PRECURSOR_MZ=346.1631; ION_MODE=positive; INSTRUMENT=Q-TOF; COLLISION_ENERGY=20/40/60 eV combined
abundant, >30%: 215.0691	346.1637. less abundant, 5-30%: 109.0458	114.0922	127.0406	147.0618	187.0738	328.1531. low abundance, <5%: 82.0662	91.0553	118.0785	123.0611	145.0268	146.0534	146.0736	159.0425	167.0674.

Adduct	[M+H]+
Neutral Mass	345.1552
Neutral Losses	H2O (water) to 328.1531
Formula	C17H22F3NO3
Rdbe	6
Groups	amide, alcohol, methoxy, benzene ring, pyrrolidine, trifluoromethyl
Smiles	COC1CC(CO)N(C(=O)c2ccc(C(C)(C)C(F)(F)F)cc2)C1
